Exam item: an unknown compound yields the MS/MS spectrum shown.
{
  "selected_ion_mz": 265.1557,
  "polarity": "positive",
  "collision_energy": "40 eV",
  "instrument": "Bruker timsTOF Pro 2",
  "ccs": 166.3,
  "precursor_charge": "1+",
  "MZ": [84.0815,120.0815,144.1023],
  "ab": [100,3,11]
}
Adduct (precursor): [M+H]+
Which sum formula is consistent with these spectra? C14H20N2O3
Annotated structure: CCC(NC(C)C(=O)Nc1ccccc1)C(=O)OC
